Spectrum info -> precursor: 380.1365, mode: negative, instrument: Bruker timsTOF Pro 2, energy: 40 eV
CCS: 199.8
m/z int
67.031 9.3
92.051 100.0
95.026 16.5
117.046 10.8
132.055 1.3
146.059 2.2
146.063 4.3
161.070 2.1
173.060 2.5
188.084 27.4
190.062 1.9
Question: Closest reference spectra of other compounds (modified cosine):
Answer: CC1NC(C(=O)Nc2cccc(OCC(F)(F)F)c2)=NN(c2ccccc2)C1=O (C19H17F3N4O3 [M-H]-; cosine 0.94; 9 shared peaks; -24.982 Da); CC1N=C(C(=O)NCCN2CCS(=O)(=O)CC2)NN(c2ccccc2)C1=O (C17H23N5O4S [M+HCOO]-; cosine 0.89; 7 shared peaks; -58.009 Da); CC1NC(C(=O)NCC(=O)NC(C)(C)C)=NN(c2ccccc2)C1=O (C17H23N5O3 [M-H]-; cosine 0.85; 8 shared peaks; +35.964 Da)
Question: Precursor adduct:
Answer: [M-H]-
Question: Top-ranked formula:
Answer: C19H19N5O4
Question: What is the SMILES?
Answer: CC1NC(C(=O)Nc2cccc(OCC(N)=O)c2)=NN(c2ccccc2)C1=O
Question: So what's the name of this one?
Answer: N-[3-(carbamoylmethoxy)phenyl]-5-methyl-6-oxo-1-phenyl-1,4,5,6-tetrahydro-1,2,4-triazine-3-carboxamide
